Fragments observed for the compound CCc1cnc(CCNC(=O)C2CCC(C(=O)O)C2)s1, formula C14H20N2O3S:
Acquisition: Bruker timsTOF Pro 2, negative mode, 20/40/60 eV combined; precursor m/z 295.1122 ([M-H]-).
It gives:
strong (>30%): 156.0664 295.1128
medium (5-30%): 112.0762 124.0229 126.0382 138.0559
weak (<5%): 110.0072
CCS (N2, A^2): 169.8
